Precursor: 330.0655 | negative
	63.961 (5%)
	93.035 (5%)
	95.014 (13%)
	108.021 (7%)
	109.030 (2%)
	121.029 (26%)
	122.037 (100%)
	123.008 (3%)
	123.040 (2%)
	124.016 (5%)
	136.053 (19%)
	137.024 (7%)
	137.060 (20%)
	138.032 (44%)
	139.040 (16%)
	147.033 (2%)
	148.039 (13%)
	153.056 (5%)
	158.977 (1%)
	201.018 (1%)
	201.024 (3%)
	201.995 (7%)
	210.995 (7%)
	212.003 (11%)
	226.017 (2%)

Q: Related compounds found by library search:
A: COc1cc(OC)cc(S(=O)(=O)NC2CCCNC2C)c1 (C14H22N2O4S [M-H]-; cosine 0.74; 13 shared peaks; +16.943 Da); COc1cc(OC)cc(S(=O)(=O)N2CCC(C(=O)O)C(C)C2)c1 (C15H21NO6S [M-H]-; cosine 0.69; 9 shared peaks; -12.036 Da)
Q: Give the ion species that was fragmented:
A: [M-H]-
Q: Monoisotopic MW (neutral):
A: 331.0726
Q: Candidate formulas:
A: C13H17NO7S (+0.6 ppm), C14H10FN5O4 (+3.3 ppm), C12H18N3O4PS (-8.4 ppm); 75 CHNOPSFCl formulas within 10 ppm
Q: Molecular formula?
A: C13H17NO7S
Q: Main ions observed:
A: 212.003 C8H6NO4S-, 210.995 C8H5NO4S-, 137.060 C8H9O2-, 136.053 C8H8O2-, 122.037 C7H6O2-, 121.029 C7H5O2-, 95.014 C5H3O2-, 63.961 O2S-
Q: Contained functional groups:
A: carboxylic acid; methoxy; sulfonamide; benzene ring; morpholine
Q: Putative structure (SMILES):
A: COc1cc(OC)cc(S(=O)(=O)N2CCOCC2C(=O)O)c1
Q: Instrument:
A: Bruker timsTOF Pro 2
Q: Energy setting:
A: 60 eV
Q: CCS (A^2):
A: 237.3
